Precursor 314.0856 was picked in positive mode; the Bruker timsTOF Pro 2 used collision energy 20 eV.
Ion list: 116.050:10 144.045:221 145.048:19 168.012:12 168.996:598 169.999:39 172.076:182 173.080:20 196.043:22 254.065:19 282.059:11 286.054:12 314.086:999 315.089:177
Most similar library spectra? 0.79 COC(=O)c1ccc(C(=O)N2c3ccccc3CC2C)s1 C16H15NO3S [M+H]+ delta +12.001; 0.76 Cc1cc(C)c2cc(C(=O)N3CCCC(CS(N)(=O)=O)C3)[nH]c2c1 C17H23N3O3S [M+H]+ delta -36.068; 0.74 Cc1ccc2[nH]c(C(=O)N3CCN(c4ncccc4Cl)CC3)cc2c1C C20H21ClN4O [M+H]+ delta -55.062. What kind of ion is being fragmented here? [M+H]+. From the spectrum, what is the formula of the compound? C17H15NO3S. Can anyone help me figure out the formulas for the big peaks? 172.076 C11H10NO+; 168.996 C7H5O3S+; 144.045 C9H6NO+. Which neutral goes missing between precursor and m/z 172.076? C6H6O2S. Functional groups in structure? ester, amide, methoxy, benzene ring, thiophene, alkyne. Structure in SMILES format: C(=O)(OC)c1ccc(C(=O)N(CC)c2cccc(C#C)c2)s1.
